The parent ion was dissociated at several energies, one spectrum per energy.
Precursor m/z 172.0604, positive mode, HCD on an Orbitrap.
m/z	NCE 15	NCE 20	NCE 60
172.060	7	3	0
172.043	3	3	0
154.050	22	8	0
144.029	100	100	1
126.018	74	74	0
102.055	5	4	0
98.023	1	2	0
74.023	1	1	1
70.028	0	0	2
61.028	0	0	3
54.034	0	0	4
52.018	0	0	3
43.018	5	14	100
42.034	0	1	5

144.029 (C5H6NO4+) rules the low-energy spectrum, and 43.018 (C2H3O+) rules the high-energy one.
- What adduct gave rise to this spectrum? [M+H]+
- Give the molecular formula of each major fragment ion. 154.050 C7H8NO3+, 144.029 C5H6NO4+, 126.018 C5H4NO3+, 43.018 C2H3O+
- Determine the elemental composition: C7H9NO4
- Propose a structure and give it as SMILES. CCOc1oc(C)nc1C(=O)O
